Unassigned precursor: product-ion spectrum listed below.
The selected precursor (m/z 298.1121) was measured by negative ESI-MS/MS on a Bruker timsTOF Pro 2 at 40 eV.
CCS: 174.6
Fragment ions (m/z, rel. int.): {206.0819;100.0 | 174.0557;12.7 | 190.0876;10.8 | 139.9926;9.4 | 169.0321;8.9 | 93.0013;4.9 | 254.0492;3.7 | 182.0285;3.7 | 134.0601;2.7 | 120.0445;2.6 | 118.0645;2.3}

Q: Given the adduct [M-H]-, what is the neutral mass? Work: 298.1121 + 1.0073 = 299.1194 Da.
formula_candidates=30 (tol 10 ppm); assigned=C14H21NO4S; error=+0.8 ppm; rdbe=5
Fragments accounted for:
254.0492 C11H12NO4S-, loss of C3H8
190.0876 C11H12NO2-, loss of C3H8O2S
169.0321 C8H9O2S-, loss of C6H11NO2
139.9926 C6H4O2S-, loss of C8H16NO2
93.0013 C2H5O2S-, loss of C12H15NO2
Substructure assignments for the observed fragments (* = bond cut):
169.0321 *c1ccc(S(=O)(=O)CC)cc1
139.9926 *c1ccc(S(*)(=O)=O)cc1
93.0013 *S(=O)(=O)CC
In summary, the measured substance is O(C)CCC(=O)NC(C)c1ccc(S(=O)(=O)CC)cc1, of composition C14H21NO4S.
